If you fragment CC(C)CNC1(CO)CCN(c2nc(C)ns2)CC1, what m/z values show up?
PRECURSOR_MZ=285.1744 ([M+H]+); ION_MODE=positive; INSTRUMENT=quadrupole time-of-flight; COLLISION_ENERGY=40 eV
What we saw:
strong (>30%): 128.028 [C4H6N3S+] 212.086 [C9H14N3OS+]
medium (5-30%): 82.066 [C5H8N+] 87.002 [C2H3N2S+] 112.076 [C6H10NO+] 116.054 121.077 [C7H9N2+] 139.087 [C7H11N2O+] 144.048 171.059 194.075 [C9H12N3S+]
weak (<5%): 74.007 84.082 [C5H10N+] 94.066 [C6H8N+] 97.066 [C6H9O+] 101.018 [C3H5N2S+]
Ion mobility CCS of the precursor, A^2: 164.6
